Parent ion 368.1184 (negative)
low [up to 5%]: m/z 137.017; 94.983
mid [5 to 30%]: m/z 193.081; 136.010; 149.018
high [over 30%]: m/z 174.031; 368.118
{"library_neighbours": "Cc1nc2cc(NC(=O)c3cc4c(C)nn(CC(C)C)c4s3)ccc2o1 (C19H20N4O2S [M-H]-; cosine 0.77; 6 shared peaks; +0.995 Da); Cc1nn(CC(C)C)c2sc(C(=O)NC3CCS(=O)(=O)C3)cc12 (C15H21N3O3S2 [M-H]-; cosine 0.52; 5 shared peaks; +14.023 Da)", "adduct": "[M-H]-", "candidate_formulas": "C18H19N5O2S (-0.7 ppm), C13H20ClN9S (+1.6 ppm), C12H22Cl2FN7O (+2.7 ppm); 90 CHNOPSFCl formulas within 10 ppm", "formula": "C18H19N5O2S", "fragments": "193.081 C10H13N2S-, 174.031 C8H4N3O2-, 149.018 C7H5N2S-, 137.017 C6H5N2S-, 136.010 C6H4N2S-", "smiles": "Cc1nn(CC(C)C)c2sc(C(=O)Nc3ccc4[nH]c(=O)[nH]c4c3)cc12", "instrument": "Bruker timsTOF Pro 2", "collision_energy": "stepped 20/40/60 eV", "ccs": "219.8"}
